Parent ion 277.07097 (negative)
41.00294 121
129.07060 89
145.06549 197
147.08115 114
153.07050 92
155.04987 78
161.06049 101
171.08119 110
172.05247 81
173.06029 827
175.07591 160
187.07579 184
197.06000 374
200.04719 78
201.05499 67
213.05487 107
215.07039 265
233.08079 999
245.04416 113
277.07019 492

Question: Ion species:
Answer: [M-H]-
Question: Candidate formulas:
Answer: C10H18F4S2 (-1.3 ppm), C8H7FN10O (-2.1 ppm), C14H14O6 (-2.8 ppm); 16 CHNOPSFCl formulas within 5 ppm
Question: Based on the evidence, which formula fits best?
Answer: C14H14O6
Question: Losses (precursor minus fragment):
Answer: CO2 (carbon dioxide) to 233.08079
Question: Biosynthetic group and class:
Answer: Shikimates and Phenylpropanoids / Coumarins / Isocoumarins
Question: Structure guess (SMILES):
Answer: CC12CC(O)C(O)C=C1c1cc(O)cc(O)c1C(=O)O2
Question: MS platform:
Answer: Orbitrap ID-X
Question: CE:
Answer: 45% (normalized)
